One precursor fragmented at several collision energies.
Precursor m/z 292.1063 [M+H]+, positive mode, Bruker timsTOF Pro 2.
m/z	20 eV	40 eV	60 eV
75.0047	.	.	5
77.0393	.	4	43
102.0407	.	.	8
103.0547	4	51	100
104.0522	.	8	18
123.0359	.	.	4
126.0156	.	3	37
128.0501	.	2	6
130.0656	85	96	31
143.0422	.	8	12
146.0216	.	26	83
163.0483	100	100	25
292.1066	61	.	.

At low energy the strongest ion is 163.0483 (C6H6F3N2+), but at high energy 103.0547 (C8H7+) outgrows it.
{"fragments": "163.0483 C6H6F3N2+, 146.0216 C6H3F3N+, 143.0422 C6H5F2N2+, 130.0656 C9H8N+, 126.0156 C6H2F2N+, 103.0547 C8H7+, 77.0393 C6H5+", "formula": "C15H12F3N3", "smiles": "CC(Nc1ccc(C(F)(F)F)cn1)c1ccc(C#N)cc1"}
